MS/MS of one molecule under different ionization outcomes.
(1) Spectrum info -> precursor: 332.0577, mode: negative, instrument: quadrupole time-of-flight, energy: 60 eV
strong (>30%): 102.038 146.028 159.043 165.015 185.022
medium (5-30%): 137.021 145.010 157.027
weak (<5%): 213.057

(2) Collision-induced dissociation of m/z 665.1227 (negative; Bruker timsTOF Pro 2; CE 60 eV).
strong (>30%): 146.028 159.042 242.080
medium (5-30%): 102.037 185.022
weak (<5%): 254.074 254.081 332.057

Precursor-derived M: 333.0650 from 332.0577 as [M-H]-; 333.0650 from 665.1227 as [2M-H]-.
Candidate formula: C14H14F3NO3S. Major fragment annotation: from the [M-H]- precursor, 185.022 C9H4F3O-; 165.015 C9H3F2O-; 159.043 C8H6F3-; 146.028 C5H8NO2S-; 102.038 C4H8NS-. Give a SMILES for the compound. O=C(Cc1ccc(C(F)(F)F)cc1)NC1(C(=O)O)CCSC1. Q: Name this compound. 3-{2-[4-(trifluoromethyl)phenyl]acetamido}thiolane-3-carboxylic acid.
